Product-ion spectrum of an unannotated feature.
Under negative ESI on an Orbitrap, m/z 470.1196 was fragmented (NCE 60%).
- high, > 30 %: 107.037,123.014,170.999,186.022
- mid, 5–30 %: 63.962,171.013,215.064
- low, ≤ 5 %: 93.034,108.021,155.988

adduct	[M-H]-
neutral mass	471.1286
formula	C23H25N3O4S2
groups	amide, methoxy, aniline nitrogen, sulfonamide, benzene ring
smiles	c1cc(OC)ccc1S(=O)(=O)NCCCC(=O)Nc1ccc(Sc2ccc(N)cc2)cc1
name	BI-6C9
